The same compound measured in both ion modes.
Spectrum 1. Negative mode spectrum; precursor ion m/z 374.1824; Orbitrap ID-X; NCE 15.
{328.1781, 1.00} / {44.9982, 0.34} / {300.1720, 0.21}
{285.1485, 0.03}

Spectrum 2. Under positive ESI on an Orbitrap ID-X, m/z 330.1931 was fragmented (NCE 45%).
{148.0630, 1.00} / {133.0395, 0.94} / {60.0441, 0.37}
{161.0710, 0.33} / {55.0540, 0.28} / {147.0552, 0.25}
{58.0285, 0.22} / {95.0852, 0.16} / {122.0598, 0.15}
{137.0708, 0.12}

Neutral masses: 329.1842 from 374.1824 as [M+HCOO]-; 329.1858 from 330.1931 as [M+H]+.
Candidate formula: C17H23N5O2. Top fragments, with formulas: from the [M+H]+ precursor, 95.0852 C7H11+; 60.0441 C2H6NO+; 58.0285 C2H4NO+; 55.0540 C4H7+. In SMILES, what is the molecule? COc1ccc(-c2cn(CC(=O)NC3CCCCCC3)nn2)cn1.
